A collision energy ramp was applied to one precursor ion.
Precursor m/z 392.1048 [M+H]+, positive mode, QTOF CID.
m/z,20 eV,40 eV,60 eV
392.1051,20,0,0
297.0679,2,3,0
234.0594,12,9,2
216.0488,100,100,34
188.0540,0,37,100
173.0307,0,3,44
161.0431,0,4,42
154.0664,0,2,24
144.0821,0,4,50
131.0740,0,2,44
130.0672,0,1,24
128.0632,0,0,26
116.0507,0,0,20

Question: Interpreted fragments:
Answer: 216.0488 C12H10NOS+; 173.0307 C7H4F3N2+
Question: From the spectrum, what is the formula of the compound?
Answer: C19H16F3N3OS
Question: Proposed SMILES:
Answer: Cc1ccc(-c2nc(C(=O)N(CC(F)(F)F)c3ccccn3)cs2)c(C)c1
Question: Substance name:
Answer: 2-(2,4-dimethylphenyl)-N-(pyridin-2-yl)-N-(2,2,2-trifluoroethyl)-1,3-thiazole-4-carboxamide
